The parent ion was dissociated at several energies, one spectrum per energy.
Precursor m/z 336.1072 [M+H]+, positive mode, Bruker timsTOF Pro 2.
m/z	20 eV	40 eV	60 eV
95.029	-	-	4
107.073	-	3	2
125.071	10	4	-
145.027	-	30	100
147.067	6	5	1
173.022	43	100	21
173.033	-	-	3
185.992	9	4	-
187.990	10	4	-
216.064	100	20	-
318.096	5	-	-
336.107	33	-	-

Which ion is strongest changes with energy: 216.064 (C10H9F3NO+) at the low end, 145.027 (C7H4F3+) at the high end.
Q: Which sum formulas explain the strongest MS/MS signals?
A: 216.064 C10H9F3NO+; 173.022 C8H4F3O+; 145.027 C7H4F3+
Q: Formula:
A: C15H12F3N5O
Q: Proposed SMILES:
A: N#Cc1nccnc1NCCNC(=O)c1ccc(C(F)(F)F)cc1
